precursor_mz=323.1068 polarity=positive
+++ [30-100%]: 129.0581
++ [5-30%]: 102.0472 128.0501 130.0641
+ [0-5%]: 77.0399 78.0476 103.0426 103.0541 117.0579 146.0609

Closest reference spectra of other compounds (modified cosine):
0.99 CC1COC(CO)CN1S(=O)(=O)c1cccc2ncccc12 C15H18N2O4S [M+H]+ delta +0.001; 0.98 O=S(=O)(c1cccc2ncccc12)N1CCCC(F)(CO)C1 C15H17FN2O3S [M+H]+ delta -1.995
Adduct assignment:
[M+H]+
Monoisotopic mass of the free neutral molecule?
322.0987
Molecular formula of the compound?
C15H18N2O4S
Fragment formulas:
129.0581 C9H7N+; 128.0501 C9H6N+
Which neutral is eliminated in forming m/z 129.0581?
C6H12NO4S
Name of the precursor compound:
[(2S,4R)-4-methoxy-1-(quinoline-5-sulfonyl)pyrrolidin-2-yl]methanol
Candidate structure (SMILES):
COC1CC(CO)N(S(=O)(=O)c2cccc3ncccc23)C1
Instrument:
Bruker timsTOF Pro 2
CE:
60 eV
Collision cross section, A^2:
171.0
